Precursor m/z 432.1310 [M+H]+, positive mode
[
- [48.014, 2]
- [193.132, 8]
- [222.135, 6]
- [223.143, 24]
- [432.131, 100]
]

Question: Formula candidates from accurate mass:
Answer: C17H20F3N5O3S (-0.4 ppm), C17H26ClF3NO4P (-0.7 ppm), C24H27Cl2NS (-0.9 ppm), C13H23ClFN5O8 (+4.2 ppm); 110 CHNOPSFCl formulas within 5 ppm
Question: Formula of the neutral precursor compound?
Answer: C17H20F3N5O3S
Question: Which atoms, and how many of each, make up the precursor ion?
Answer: C17H21F3N5O3S+
Question: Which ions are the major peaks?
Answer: 222.135 C10H16N5O+; 193.132 C9H15N5+
Question: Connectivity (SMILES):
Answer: CN(C)c1nc(N2CCOCC2)ncc1NS(=O)(=O)c1cccc(C(F)(F)F)c1
Question: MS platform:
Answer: Orbitrap ID-X
Question: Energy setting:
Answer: 20% (normalized)
